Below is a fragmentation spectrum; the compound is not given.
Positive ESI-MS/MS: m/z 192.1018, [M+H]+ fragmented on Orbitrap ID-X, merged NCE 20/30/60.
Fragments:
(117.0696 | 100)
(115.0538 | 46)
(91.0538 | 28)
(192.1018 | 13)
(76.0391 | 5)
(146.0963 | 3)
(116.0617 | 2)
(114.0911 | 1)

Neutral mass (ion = [M+H]+): 192.1018 - 1.0073 = 191.0945 Da.
Against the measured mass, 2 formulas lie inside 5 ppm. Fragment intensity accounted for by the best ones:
C11H13NO2 -0.6 ppm, 100%
C6H14ClN5 +3.9 ppm, 0%
With C11H13NO2, the peak at m/z 117.0696 becomes C9H9+; with C6H14ClN5 it stays unassigned.
Fragment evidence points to C11H13NO2; deviation -0.6 ppm, 6 rings plus double bonds.
Assigned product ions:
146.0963 C10H12N+, loss of formic acid (or H2O + CO) (CH2O2)
117.0696 C9H9+, loss of glycine (C2H5NO2)
115.0538 C9H7+, loss of C2H7NO2
91.0538 C7H7+, loss of C4H7NO2; benzyl/tropylium
76.0391 C2H6NO2+, loss of C9H8
Bond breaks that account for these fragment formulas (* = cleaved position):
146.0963 *CNC1Cc2ccccc2C1
117.0696 *C1Cc2ccccc2C1
115.0538 *C1Cc2ccccc2C1
76.0391 *NCC(=O)O
Assigned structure O=C(O)CNC1Cc2ccccc2C1; molecular formula C11H13NO2.
